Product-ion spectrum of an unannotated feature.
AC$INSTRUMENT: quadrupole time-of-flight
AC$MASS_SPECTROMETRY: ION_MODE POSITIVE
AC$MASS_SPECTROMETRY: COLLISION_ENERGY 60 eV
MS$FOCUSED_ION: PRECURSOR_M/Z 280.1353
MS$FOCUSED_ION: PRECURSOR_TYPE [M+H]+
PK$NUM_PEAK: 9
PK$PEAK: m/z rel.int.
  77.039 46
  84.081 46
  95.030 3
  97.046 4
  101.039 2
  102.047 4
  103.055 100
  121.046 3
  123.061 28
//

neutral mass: 279.1271
precursor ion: C15H19FNO3+
fragments: 123.061 C8H8F+, 97.046 C6H6F+, 84.081 C5H10N+
formula: C15H18FNO3
smiles: CC(C(=O)N1CCCCC1C(=O)O)c1ccccc1F
